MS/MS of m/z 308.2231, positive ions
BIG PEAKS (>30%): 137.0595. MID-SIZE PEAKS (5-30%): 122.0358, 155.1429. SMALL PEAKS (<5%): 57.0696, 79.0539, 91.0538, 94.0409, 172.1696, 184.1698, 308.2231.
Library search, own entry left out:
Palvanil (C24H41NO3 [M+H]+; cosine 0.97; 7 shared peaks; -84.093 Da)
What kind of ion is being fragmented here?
[M+H]+
Monoisotopic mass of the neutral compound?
307.2147
Which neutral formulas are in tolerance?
C15H30FNO4 (-0.2 ppm), C18H29NO3 (+3.5 ppm), C16H31F2NS (+4.2 ppm), C16H26FN5 (-4.6 ppm); 5 CHNOPSFCl formulas within 5 ppm
Empirical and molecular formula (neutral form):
C18H29NO3
Any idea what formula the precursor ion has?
C18H30NO3+
What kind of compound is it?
Benzenoids / Phenols
Putative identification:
n-vanillyldecanamide
Annotated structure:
CCCCCCCCCC(=O)NCc1ccc(O)c(OC)c1
Organisms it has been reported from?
Capsicum annuum
Which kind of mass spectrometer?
Orbitrap ID-X
Which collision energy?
NCE 15/20/60 merged
